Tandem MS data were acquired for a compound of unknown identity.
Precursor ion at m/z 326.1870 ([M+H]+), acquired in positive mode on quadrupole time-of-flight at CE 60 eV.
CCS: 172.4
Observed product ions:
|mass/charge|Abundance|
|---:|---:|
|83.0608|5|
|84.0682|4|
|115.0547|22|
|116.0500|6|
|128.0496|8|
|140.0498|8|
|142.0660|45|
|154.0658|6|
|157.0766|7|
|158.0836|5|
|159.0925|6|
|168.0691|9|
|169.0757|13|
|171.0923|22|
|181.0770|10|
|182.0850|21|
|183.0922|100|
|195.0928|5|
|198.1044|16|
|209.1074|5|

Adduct [M+H]+ -> M = 326.1870 - 1.0073 = 325.1797 Da
Considering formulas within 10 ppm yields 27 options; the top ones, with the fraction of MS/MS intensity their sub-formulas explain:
C10H25FN7O2P +1.8 ppm, 70%
C19H23N3O2 +2.1 ppm, 100%
C9H21F2N9O2 +3.4 ppm, 81%
C11H27N5O4S +4.1 ppm, 61%
C12H20FN9O +6.9 ppm, 57%
Formula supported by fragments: C19H23N3O2, +2.1 ppm, RDBE 10.
Peak-by-peak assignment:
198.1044 C12H12N3+, loss of C7H12O2
183.0922 C12H11N2+, loss of C7H13NO2
182.0850 C12H10N2+, loss of C7H14NO2
181.0770 C12H9N2+, loss of C7H15NO2
171.0923 C11H11N2+, loss of C8H13NO2
169.0757 C11H9N2+, loss of C8H15NO2
168.0691 C11H8N2+, loss of C8H16NO2
142.0660 C10H8N+, loss of C9H16N2O2
140.0498 C10H6N+, loss of C9H18N2O2
Likely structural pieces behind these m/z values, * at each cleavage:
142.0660 *Cc1cc2ccccc2nc1*
140.0498 *Cc1cc2ccccc2nc1*
Identification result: [2-(4-cyclobutanecarbonylpiperazin-1-yl)quinolin-3-yl]methanol (C19H23N3O2) with SMILES O=C(C1CCC1)N1CCN(c2nc3ccccc3cc2CO)CC1.
